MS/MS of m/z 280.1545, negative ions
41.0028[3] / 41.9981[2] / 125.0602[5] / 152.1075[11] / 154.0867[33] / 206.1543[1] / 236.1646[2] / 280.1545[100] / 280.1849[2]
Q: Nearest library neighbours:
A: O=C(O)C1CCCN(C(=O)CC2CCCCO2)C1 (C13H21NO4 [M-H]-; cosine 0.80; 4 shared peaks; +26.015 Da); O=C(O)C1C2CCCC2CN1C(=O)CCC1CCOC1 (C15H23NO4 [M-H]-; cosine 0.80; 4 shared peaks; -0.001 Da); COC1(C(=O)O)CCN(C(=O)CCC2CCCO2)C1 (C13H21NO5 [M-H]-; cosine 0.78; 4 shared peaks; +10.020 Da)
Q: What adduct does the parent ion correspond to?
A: [M-H]-
Q: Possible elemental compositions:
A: C10H24ClN5O2 (-0.3 ppm), C8H20FN7O3 (+2.2 ppm), C15H23NO4 (-3.3 ppm); 6 CHNOPSFCl formulas within 5 ppm
Q: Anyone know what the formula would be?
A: C15H23NO4
Q: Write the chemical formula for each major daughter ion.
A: 154.0867 C8H12NO2-, 152.1075 C9H14NO-, 125.0602 C7H9O2-
Q: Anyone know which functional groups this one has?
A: carboxylic acid, amide, piperidine
Q: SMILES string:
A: O=C(O)C1CC12CCN(C(=O)CCC1CCCO1)CC2
Q: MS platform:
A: Orbitrap ID-X
Q: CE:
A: merged NCE 20/45/60
